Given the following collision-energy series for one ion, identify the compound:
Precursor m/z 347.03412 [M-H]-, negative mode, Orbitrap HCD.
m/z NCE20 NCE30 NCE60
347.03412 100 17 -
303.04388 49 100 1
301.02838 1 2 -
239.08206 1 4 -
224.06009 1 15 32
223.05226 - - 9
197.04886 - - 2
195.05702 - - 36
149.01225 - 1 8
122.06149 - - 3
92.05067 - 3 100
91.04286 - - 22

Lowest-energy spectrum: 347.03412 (C15H11N2O6S-) on top. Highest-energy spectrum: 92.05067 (C6H6N-) on top.
fragments	303.04388 C14H11N2O4S-, 92.05067 C6H6N-, 91.04286 C6H5N-
formula	C15H12N2O6S
smiles	Cn1c(=O)oc2cc(S(=O)(=O)Nc3ccccc3C(=O)O)ccc21
